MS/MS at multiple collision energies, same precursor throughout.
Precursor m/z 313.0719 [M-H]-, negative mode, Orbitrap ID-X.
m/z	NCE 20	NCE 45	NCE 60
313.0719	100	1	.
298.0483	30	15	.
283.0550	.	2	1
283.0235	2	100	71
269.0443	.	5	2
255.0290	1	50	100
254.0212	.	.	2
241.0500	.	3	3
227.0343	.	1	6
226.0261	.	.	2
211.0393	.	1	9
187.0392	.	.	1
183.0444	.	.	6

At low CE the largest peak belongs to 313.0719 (C17H13O6-); by high CE, 255.0290 (C14H7O5-) is largest.
- Molecular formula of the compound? C17H14O6
- Compound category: Flavonoids
- Output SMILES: O=c1c(OC)c(-c2ccc(OC)cc2)oc2cc(O)cc(O)c12
- Name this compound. Ermanin
